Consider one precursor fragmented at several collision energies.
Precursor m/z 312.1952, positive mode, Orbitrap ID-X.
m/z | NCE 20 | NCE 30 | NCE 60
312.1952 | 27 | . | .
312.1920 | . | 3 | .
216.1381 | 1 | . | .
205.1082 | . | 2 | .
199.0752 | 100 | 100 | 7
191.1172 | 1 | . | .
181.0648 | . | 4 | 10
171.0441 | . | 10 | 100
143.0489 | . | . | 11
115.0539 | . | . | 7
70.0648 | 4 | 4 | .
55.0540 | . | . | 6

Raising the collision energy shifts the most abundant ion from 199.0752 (C13H11O2+) to 171.0441 (C11H7O2+).
1. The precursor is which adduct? [M+H]+
2. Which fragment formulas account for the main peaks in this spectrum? 199.0752 C13H11O2+; 171.0441 C11H7O2+; 143.0489 C10H7O+
3. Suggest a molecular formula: C20H25NO2
4. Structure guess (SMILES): CCOc1ccc2ccccc2c1C(=O)NC1CCCCCC1
